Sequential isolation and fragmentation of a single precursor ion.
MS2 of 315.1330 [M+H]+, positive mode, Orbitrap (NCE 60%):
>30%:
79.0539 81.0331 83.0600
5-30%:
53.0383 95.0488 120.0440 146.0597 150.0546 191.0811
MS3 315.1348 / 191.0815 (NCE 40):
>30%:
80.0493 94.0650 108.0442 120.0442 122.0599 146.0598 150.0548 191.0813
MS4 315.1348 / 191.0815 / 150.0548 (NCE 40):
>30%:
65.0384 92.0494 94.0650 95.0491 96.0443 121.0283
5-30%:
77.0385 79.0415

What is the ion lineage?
C17H19N2O4+, minus C7H8O2 gives C10H11N2O2+, minus C2H3N gives C8H8NO2+
1. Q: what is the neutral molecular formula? C17H18N2O4
2. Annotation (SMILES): c1ccc2c(c1)OCC(Cc1noc(C3CC4CCC3O4)n1)O2
